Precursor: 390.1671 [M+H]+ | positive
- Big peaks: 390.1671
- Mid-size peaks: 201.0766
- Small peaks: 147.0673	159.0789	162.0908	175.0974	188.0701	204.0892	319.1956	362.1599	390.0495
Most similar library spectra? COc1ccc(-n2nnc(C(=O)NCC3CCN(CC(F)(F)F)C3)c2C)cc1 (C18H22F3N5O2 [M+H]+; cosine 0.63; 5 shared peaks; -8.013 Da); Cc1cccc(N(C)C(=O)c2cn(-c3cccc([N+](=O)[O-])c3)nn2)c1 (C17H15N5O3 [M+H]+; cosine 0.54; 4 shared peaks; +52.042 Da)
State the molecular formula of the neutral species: C20H19N7O2
For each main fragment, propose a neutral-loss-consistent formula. 201.0766 C10H9N4O+
Molecular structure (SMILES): c1cc(CNC(=O)c2nnn(-c3ccc(OC)cc3)c2C)cc(-n2ccnc2)n1
Which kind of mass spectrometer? Orbitrap ID-X
Which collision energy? NCE 15
